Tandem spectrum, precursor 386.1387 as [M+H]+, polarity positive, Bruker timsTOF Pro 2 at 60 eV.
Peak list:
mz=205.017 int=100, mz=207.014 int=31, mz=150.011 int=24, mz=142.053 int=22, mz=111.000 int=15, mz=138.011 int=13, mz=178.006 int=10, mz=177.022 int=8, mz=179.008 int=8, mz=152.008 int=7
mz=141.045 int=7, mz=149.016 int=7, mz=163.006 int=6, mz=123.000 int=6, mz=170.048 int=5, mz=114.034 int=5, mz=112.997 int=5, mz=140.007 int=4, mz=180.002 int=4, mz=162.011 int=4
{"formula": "C19H20ClN5O2", "smiles": "N1(Cc2cc(C)on2)CCN(C(=O)c2cnn(-c3cccc(Cl)c3)c2)CC1"}
